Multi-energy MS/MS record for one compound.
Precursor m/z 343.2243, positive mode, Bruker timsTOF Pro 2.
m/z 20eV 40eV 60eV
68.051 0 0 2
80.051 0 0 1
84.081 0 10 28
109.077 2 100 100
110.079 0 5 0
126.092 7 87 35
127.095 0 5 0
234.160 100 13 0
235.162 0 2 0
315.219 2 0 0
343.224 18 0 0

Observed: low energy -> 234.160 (C13H20N3O+) base peak; high energy -> 109.077 (C6H9N2+) base peak.
Identify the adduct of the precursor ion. [M+H]+
MS2 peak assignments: 234.160 C13H20N3O+; 126.092 C7H12NO+; 109.077 C6H9N2+; 84.081 C5H10N+
Neutral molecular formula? C18H26N6O
Structure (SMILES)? C(Cc1c(C)n[nH]c1C)C(=O)N1CCCC1Cn1cc(C2CC2)nn1
